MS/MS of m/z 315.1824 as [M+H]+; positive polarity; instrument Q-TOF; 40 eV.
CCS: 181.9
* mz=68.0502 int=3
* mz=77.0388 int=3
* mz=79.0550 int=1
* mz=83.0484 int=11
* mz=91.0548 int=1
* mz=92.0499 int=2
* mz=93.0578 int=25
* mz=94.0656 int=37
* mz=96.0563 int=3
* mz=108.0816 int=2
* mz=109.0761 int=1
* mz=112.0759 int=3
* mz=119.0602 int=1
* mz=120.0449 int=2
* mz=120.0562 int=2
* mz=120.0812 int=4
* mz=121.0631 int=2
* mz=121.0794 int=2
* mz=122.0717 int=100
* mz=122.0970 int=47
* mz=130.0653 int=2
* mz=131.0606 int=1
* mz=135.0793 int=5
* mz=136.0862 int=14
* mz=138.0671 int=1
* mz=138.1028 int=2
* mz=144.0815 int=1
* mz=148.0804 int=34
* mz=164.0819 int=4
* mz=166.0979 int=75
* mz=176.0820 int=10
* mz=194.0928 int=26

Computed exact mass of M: 314.1743
What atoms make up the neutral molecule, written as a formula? C17H22N4O2
Top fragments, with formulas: 166.0979 C8H12N3O+, 122.0970 C8H12N+, 122.0717 C6H8N3+
Connectivity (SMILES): CCN(C(=O)Cc1nnc(C2CCOCC2)[nH]1)c1ccccc1
